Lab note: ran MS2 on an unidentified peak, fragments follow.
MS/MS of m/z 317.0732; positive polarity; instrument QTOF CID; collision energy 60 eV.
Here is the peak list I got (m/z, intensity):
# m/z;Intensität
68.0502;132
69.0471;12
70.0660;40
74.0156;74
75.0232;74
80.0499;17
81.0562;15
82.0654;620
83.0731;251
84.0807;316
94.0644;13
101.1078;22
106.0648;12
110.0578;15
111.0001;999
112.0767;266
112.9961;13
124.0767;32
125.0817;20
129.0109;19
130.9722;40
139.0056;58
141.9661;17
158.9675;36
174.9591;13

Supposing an [M+H]+ ion, M works out to 317.0732 - 1.0073 = 316.0659 Da.
Mass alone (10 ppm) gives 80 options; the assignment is C13H17ClN2O3S, error +3.4 ppm, RDBE 6.
Observed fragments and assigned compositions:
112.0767 C6H10NO+, loss of C7H8ClNO2S
111.0001 C6H4Cl+, loss of C7H14N2O3S
84.0807 C5H10N+, loss of C8H8ClNO3S
83.0731 C5H9N+, loss of C8H9ClNO3S
82.0654 C5H8N+, loss of C8H10ClNO3S
75.0232 C6H3+, loss of C7H15ClN2O3S
68.0502 C4H6N+, loss of C9H12ClNO3S
Cleavage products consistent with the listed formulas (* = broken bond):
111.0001 *c1ccc(Cl)cc1
83.0731 *CC1CCN(*)C1
82.0654 *CC1CCN(*)C1
75.0232 *c1ccc(*)cc1
On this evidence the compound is 1-[3-(aminomethyl)pyrrolidin-1-yl]-2-(4-chlorobenzenesulfonyl)ethan-1-one (C13H17ClN2O3S), SMILES NCC1CCN(C(=O)CS(=O)(=O)c2ccc(Cl)cc2)C1.
